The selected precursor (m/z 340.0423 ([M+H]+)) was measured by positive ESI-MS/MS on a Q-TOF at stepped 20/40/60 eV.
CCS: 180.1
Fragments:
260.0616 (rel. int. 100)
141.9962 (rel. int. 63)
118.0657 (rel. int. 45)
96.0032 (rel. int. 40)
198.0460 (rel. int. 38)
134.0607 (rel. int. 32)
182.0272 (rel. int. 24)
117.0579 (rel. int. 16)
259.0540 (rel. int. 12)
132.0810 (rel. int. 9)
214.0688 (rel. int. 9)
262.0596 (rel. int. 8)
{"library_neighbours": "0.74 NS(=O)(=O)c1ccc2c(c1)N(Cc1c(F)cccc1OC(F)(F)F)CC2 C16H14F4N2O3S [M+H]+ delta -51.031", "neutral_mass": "339.0347", "formula": "C13H13N3O4S2", "smiles": "NS(=O)(=O)c1ccc2c(c1)CCN2Cc1csc([N+](=O)[O-])c1"}
